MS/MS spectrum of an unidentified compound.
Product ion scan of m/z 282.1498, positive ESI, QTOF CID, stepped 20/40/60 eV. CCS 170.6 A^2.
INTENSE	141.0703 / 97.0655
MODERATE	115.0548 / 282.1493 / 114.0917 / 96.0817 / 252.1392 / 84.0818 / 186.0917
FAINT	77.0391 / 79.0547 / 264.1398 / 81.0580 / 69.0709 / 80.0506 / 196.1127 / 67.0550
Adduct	[M+H-H2O]+
Neutral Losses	CH2O (formaldehyde) to 252.1392
Formula	C18H21NO3
Smiles	O=C(Cc1cccc2ccccc12)NCC1(O)CCOCC1
Name	N-[(4-hydroxyoxan-4-yl)methyl]-2-(naphthalen-1-yl)acetamide
